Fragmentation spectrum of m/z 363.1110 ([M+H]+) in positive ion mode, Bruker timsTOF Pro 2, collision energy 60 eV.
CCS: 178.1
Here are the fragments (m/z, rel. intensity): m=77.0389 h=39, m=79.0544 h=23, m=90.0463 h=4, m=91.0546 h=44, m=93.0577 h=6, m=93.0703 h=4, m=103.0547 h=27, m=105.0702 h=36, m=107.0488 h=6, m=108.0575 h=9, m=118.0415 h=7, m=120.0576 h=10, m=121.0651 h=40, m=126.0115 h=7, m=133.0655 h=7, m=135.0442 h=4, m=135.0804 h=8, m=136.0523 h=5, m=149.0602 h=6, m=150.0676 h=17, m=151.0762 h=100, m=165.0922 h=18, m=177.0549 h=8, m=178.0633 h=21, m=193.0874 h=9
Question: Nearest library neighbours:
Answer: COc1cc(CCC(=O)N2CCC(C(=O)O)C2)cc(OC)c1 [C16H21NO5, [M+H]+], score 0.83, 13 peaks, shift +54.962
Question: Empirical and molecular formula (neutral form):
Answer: C18H19ClN2O4
Question: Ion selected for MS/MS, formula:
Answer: C18H20ClN2O4+
Question: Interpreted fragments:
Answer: 151.0762 C9H11O2+, 121.0651 C8H9O+, 105.0702 C8H9+, 91.0546 C7H7+, 77.0389 C6H5+
Question: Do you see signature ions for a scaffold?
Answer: 91.0546 = benzyl/tropylium; 77.0389 = phenyl
Question: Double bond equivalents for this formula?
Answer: 10
Question: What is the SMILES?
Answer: COc1cc(CCC(=O)Nc2ccc(Cl)c(C(N)=O)c2)cc(OC)c1
